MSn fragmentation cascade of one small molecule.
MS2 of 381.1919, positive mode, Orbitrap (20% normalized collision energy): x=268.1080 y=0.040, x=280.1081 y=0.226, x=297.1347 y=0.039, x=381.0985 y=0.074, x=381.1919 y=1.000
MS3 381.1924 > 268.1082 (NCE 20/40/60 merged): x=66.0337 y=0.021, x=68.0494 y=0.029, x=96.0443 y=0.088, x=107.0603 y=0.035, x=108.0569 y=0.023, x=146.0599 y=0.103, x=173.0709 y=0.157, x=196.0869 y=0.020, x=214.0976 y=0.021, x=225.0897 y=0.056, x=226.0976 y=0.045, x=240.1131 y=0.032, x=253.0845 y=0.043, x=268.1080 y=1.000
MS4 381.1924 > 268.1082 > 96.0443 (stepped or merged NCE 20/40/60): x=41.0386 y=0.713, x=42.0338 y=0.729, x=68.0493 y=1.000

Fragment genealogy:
C21H25N4O3+ -(C6H11NO)-> C15H14N3O2+ -(C10H8N2O)-> C5H6NO+
Ionized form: [M+H]+. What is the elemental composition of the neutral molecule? C21H24N4O3. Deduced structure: COc1ccc(-c2cc3nc4c(c(=O)n3[nH]2)CN(C(=O)CC(C)C)CC4)cc1.
